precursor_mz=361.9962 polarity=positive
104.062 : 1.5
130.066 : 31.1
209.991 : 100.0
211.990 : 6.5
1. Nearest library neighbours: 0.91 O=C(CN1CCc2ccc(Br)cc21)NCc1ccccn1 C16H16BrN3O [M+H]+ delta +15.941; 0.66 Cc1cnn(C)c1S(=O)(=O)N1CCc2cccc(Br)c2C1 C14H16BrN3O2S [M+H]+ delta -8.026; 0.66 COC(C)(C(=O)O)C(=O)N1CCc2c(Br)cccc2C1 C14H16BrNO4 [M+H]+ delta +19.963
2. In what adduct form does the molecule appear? [M+H]+
3. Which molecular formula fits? C15H12BrN3OS
4. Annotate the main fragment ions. 209.991 C9H9BrN+, 130.066 C9H8N+
5. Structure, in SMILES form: Brc1ccc2c(c1)N(Cc1nnc(-c3cccs3)o1)CC2
6. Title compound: 6-bromo-1-{[5-(thiophen-2-yl)-1,3,4-oxadiazol-2-yl]methyl}-2,3-dihydro-1H-indole
7. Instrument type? Bruker timsTOF Pro 2
8. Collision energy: 20/40/60 eV combined
9. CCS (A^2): 178.1
